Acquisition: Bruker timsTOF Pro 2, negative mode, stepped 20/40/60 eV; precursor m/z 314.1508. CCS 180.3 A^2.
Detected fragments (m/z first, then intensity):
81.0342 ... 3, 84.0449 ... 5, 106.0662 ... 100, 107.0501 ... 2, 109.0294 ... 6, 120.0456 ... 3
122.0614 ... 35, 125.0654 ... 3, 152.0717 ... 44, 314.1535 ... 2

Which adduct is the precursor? [M-H]-
Which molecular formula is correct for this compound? C17H21N3O3
What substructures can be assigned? urea; pyridine; morpholine; furan
Write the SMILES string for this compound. Cc1cnccc1CCNC(=O)N1CCOC(c2ccco2)C1
